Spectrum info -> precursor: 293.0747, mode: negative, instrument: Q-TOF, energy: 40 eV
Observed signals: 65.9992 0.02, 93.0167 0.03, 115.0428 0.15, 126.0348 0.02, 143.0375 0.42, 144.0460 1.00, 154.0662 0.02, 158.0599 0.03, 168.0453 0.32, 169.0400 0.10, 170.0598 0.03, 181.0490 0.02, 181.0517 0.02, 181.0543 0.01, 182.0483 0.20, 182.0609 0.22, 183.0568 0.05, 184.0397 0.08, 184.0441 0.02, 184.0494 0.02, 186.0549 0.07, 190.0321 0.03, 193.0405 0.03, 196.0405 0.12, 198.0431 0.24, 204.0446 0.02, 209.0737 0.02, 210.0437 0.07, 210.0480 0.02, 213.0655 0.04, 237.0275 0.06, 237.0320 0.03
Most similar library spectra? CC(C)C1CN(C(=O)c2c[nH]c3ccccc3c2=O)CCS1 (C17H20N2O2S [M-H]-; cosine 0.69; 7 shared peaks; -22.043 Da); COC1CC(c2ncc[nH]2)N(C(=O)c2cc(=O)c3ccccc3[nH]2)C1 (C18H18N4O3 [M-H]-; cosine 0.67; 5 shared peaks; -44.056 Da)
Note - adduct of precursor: [M-H]-
MONOISOTOPIC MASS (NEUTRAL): 294.0816
Formulas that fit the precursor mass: C14H12F2N2O3 (+1.3 ppm), C12H14F4N2S (+2.0 ppm), C11H19ClF4S (-4.2 ppm), C12H12ClFN6 (+8.1 ppm), C7H17F3N4OS2 (+8.1 ppm); 51 CHNOPSFCl formulas within 10 ppm
Assigned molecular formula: C14H12F2N2O3
Note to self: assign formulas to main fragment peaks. 198.0431 C11H6N2O2-; 182.0483 C11H6N2O-; 144.0460 C9H6NO-; 143.0375 C9H5NO-; 115.0428 C8H5N-
Which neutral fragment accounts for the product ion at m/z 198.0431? C3H5F2O
Which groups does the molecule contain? amide; alcohol; benzene ring; pyridine
Structural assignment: O=C(c1cc(=O)c2ccccc2[nH]1)N1CC(O)(C(F)F)C1
